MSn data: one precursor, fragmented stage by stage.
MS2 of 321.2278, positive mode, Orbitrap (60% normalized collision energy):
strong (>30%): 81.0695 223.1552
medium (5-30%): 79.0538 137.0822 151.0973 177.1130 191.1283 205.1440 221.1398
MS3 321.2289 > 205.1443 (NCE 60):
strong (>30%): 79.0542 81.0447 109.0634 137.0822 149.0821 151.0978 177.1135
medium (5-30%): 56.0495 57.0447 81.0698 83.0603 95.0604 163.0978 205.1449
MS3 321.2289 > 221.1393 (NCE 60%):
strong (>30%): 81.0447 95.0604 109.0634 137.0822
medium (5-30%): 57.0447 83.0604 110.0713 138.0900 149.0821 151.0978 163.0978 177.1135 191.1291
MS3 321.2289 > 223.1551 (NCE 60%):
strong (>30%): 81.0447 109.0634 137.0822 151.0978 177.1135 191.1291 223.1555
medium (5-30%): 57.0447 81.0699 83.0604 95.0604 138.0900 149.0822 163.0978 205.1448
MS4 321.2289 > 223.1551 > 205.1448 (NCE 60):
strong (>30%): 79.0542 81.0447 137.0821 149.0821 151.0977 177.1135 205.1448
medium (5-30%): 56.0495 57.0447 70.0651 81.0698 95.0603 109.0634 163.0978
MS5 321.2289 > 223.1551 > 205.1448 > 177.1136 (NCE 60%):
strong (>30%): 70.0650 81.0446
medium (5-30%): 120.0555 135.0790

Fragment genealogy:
C17H29N4O2+ -(C6H12O2)-> C11H17N4+
C17H29N4O2+ -(C6H12O)-> C11H17N4O+
C17H29N4O2+ -(C6H10O)-> C11H19N4O+ -(H2O)-> C11H17N4+ -(C2H4)-> C9H13N4+
{"adduct": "[M+H]+", "formula": "C17H28N4O2", "smiles": "CN(CC1(O)CCCC1)c1cc(N2CCCC(CO)C2)ncn1"}
